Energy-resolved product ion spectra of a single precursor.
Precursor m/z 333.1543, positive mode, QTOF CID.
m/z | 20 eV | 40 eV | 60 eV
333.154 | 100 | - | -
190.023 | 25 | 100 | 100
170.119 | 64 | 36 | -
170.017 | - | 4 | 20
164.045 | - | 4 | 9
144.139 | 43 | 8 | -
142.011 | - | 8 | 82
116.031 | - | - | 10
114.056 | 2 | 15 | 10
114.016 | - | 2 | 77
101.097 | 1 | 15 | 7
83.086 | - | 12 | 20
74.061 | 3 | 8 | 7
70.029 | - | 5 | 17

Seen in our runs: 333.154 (C14H20F3N4O2+) tops the low-energy scan, 190.023 (C6H3F3N3O+) tops the high-energy scan.
adduct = [M+H]+
fragments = 190.023 C6H3F3N3O+, 170.119 C9H16NO2+, 144.139 C8H18NO+, 114.056 C5H8NO2+, 101.097 C6H13O+, 83.086 C6H11+, 70.029 C3H4NO+
formula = C14H19F3N4O2
smiles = c1(C(F)(F)F)ccc(NC(=O)N2CCOC(C(C)(C)C)C2)nn1
